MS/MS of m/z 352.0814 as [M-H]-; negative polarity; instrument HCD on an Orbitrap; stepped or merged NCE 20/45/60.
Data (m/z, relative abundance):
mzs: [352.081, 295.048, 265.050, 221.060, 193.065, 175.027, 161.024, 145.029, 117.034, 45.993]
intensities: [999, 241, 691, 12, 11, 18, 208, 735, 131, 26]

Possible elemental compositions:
C11H18F2N5O2PS (0.0 ppm), C10H20ClF3N3O3P (+1.1 ppm), C13H20ClNO8 (+2.6 ppm), C19H15NO6 (-3.6 ppm); 49 CHNOPSFCl formulas within 5 ppm
Q: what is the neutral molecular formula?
C19H15NO6
State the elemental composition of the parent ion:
C19H14NO6-
Major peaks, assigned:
295.048 C16H9NO5-, 265.050 C16H9O4-, 161.024 C9H5O3-, 145.029 C9H5O2-, 117.034 C8H5O-
What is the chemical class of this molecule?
Hydroxycoumarins
What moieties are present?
ketone; nitro; benzene ring
Name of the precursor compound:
Acenocoumarol
Output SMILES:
CC(=O)CC(c1ccc([N+](=O)[O-])cc1)c1c(O)c2ccccc2oc1=O
